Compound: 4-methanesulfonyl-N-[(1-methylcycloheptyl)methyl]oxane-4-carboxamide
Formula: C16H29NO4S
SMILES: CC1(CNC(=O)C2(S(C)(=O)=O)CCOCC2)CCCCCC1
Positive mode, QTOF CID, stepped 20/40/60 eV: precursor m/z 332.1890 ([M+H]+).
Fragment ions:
strong (above 30% of base peak): 98.0608 [C5H8NO+] / 222.1856 [C14H24NO+] / 252.1963 [C15H26NO2+] / 332.1893 [C16H30NO4S+]
weak (below 5%): 83.0861 [C6H11+] / 99.0446 / 128.0713 [C6H10NO2+] / 143.0944 [C7H13NO2+] / 154.1597 [C10H20N+] / 168.1387 [C10H18NO+] / 208.0646 [C7H14NO4S+]
CCS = 176.4
